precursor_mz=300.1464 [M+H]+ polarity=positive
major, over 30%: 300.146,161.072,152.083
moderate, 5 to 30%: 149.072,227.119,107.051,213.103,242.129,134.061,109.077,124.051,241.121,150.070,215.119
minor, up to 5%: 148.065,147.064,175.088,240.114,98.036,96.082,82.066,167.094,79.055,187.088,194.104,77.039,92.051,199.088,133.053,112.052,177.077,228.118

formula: C15H17N5O2
fragments: 215.119 C13H15N2O+, 213.103 C13H13N2O+, 161.072 C9H9N2O+, 152.083 C7H10N3O+, 149.072 C8H9N2O+, 148.065 C8H8N2O+, 134.061 C8H8NO+, 124.051 C5H6N3O+
smiles: Cc1ccc2oc(N3CCC(c4nc(=O)[nH][nH]4)CC3)nc2c1
name: 5-[1-(5-methyl-1,3-benzoxazol-2-yl)piperidin-4-yl]-2,3-dihydro-1H-1,2,4-triazol-3-one
instrument: Bruker timsTOF Pro 2
collision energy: 40 eV
ccs: 175.5
